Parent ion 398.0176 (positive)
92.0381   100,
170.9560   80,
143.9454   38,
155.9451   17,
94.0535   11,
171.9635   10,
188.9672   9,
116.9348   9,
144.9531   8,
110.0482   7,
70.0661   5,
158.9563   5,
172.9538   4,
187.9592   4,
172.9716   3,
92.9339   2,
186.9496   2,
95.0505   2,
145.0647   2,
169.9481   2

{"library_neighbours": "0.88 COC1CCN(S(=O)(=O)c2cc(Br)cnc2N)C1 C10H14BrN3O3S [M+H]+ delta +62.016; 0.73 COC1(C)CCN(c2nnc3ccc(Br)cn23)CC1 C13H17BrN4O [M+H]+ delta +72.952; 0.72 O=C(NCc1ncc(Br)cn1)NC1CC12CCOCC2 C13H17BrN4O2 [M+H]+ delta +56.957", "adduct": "[M+H]+", "formula": "C15H16BrN3O3S", "diagnostic_ions": "70.0661 = pyrrolinium (proline/pyrrolidine immonium)", "smiles": "Nc1ncc(Br)cc1S(=O)(=O)N1CCC(Oc2ccccc2)C1", "name": "5-bromo-3-[(3-phenoxypyrrolidin-1-yl)sulfonyl]pyridin-2-amine", "instrument": "Bruker timsTOF Pro 2", "collision_energy": "60 eV", "ccs": "173.1"}
